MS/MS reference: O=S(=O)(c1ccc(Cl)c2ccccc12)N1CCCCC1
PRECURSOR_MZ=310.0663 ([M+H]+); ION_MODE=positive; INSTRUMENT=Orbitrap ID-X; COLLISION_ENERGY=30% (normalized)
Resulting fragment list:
79.021 (29)  84.080 (100) [C5H10N+]  85.088 (24) [C5H11N+]  177.010 (41)  189.021 (74)  224.977 (90) [C10H6ClO2S+]  310.068 (23) [C15H17ClNO2S+].
